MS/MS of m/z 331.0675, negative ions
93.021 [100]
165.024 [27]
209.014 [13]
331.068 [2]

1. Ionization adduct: [M-H]-
2. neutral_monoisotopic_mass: 332.0743
3. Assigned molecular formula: C15H13FN4O2S
4. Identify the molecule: 1-(3-fluorophenyl)ethyl 4-methyl-2-(4H-1,2,4-triazol-3-yl)-1,3-thiazole-5-carboxylate
5. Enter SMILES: Cc1nc(-c2nnc[nH]2)sc1C(=O)OC(C)c1cccc(F)c1
6. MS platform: Bruker timsTOF Pro 2
7. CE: 40 eV
8. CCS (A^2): 183.7
